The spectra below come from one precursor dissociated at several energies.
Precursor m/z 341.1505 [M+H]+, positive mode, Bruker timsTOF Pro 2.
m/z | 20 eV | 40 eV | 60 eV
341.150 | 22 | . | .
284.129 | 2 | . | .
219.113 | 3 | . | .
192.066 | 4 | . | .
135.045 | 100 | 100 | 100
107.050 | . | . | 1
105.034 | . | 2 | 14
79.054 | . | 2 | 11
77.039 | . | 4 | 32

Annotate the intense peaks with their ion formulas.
135.045 C8H7O2+; 105.034 C7H5O+; 79.054 C6H7+; 77.039 C6H5+
Molecular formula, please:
C19H20N2O4
What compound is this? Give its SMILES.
CN(Cc1ccc2c(c1)OCO2)C(=O)NCC1Cc2ccccc2O1
